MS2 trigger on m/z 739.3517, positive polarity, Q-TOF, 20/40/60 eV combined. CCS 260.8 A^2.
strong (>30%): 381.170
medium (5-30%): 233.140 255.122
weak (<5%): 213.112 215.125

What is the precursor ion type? [2M+Na]+. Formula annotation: C19H23FN4O2. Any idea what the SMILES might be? Cc1ccc(F)c(OCC(=O)N2CCCC2c2ccc(N(C)C)nn2)c1.
